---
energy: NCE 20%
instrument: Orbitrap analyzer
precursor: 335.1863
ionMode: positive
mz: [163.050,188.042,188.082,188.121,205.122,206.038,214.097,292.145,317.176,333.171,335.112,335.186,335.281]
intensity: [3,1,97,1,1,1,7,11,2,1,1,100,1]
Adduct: [M+H]+
Formula: C20H22N4O
Smiles: n12ccccc1nc(C(=O)N1CCN(c3cc(C)ccc3C)CC1)c2
Name: 1-(2,5-DIMETHYLPHENYL)-4-{IMIDAZO[1,2-A]PYRIDINE-2-CARBONYL}PIPERAZINE
